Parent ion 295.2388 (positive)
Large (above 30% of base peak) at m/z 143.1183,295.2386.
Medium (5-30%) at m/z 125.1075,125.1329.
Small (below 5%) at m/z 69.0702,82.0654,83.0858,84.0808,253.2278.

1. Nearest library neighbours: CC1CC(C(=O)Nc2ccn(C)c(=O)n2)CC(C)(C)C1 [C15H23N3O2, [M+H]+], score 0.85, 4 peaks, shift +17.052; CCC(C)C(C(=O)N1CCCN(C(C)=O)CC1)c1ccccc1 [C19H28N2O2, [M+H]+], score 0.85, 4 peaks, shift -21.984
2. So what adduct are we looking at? [M+H]+
3. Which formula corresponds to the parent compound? C17H30N2O2
4. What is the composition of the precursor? C17H31N2O2+
5. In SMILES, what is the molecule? CC(=O)NCC1CCN(C(=O)C2CCC(C(C)C)CC2)C1
6. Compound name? N-({1-[(1r,4r)-4-(propan-2-yl)cyclohexanecarbonyl]pyrrolidin-3-yl}methyl)acetamide
7. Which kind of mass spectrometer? Bruker timsTOF Pro 2
8. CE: 20 eV
9. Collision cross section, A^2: 176.3
